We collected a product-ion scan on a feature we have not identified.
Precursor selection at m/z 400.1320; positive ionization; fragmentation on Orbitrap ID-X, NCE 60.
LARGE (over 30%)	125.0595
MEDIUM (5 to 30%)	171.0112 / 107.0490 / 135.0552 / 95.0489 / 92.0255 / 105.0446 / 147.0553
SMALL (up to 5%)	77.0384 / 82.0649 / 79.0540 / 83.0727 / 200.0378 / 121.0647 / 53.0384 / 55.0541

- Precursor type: [M+H]+
- Anyone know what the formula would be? C20H21N3O4S
- Proposed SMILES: COc1cccc(S(=O)(=O)N2CCCC(n3cnc4ccccc4c3=O)C2)c1
